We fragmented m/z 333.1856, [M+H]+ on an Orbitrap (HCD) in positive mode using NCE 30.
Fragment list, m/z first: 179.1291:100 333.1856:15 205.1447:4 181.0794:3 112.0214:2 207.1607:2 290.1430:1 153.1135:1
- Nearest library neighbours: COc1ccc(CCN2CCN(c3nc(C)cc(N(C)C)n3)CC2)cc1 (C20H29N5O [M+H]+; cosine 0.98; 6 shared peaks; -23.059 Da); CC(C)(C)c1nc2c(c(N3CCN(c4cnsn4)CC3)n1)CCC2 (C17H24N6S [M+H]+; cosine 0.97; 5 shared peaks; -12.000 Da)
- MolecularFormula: C16H24N6S
- Calculated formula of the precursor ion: C16H25N6S+
- What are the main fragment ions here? 205.1447 C11H17N4+; 179.1291 C9H15N4+
- Functional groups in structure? tertiary amine, piperazine, thiazole, pyrimidine
- Propose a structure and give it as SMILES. CCNc1cc(C)nc(N2CCN(Cc3csc(C)n3)CC2)n1
